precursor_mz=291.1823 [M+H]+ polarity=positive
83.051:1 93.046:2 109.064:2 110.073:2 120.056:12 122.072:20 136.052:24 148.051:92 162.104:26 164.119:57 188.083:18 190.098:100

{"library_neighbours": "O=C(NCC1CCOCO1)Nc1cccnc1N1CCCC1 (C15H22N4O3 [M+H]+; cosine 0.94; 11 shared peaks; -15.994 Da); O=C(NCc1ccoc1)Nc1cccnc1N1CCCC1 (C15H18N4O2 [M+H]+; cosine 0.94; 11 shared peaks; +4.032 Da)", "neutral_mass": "290.1743", "formula": "C15H22N4O2", "fragments": "190.098 C10H12N3O+; 164.119 C9H14N3+; 148.051 C7H6N3O+", "groups": "urea; pyridine; pyrrolidine", "smiles": "O=C(NCC1CCCO1)Nc1cccnc1N1CCCC1", "instrument": "Bruker timsTOF Pro 2", "collision_energy": "40 eV", "ccs": "169.7"}
